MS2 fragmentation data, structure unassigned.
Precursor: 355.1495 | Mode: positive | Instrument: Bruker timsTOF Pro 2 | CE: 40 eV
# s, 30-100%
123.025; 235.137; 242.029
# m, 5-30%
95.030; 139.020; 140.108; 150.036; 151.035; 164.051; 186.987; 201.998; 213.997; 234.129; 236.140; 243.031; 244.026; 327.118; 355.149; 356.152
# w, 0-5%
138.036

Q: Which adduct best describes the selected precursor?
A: [M+H]+
Q: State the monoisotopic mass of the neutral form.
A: 354.1413
Q: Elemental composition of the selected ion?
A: C17H24FN2O3S+
Q: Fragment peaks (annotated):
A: 242.029 C10H9FNO3S+; 186.987 C7H4FO3S+; 123.025 C7H4FO+
Q: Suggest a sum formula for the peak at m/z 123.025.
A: C7H4FO+
Q: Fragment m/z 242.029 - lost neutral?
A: C7H15N
Q: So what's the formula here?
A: C17H23FN2O3S
Q: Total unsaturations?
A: 7
Q: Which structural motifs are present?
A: amide; sulfonamide; benzene ring; aryl fluoride; long alkyl chain
Q: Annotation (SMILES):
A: O=C(c1ccc(F)c(S(=O)(=O)N2CCC2)c1)N1CCCCCCC1
